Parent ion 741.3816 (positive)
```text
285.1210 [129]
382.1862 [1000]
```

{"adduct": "[2M+Na]+", "formula": "C18H25N5O3", "precursor_ion": "C36H50N10NaO6+", "fragments": "285.1210 C14H18N2NaO3+", "rdbe": "9", "smiles": "CC(C)Oc1ccc(C(=O)N2CCCC(O)(Cc3nncn3C)C2)cn1", "instrument": "Bruker timsTOF Pro 2", "collision_energy": "stepped 20/40/60 eV", "ccs": "274.7"}
